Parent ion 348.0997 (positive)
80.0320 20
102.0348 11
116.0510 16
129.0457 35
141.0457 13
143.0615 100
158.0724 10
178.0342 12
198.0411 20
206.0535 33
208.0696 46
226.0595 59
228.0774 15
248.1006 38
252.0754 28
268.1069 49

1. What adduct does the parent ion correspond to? [M+H]+
2. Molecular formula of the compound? C14H16F3N3O2S
3. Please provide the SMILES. CC(CS(C)(=O)=O)N(C)c1nc(C(F)(F)F)nc2ccccc12
4. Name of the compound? N-(1-methanesulfonylpropan-2-yl)-N-methyl-2-(trifluoromethyl)quinazolin-4-amine
5. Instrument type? Bruker timsTOF Pro 2
6. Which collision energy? 60 eV
7. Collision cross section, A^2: 168.9
